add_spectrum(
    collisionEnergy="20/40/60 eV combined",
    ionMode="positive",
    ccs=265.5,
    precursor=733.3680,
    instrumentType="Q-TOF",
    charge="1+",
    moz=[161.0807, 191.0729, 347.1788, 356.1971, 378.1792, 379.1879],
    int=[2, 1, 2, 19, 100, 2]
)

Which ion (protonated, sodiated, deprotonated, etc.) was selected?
[2M+Na]+
What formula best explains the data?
C20H25N3O3
Precursor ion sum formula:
C40H50N6NaO6+
Main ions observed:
378.1792 C20H25N3NaO3+
